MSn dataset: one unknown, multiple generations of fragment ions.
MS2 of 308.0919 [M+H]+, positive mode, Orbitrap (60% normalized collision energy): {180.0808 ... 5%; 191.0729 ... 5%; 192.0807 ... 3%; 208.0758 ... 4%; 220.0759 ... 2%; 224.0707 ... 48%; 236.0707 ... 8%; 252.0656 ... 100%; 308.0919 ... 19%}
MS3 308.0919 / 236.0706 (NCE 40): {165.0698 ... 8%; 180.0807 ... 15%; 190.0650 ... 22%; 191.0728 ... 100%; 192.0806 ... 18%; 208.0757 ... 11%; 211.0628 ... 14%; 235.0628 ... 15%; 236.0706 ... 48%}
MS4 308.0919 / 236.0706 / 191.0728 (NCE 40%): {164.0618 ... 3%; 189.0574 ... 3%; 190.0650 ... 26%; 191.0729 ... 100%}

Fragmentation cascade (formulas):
C18H14NO4+, minus C3H4O2 gives C15H10NO2+, minus CHO2 gives C14H9N+
{"formula": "C18H13NO4", "smiles": "O=C(O)c1cc(-c2ccc3c(c2)OCCO3)nc2ccccc12"}
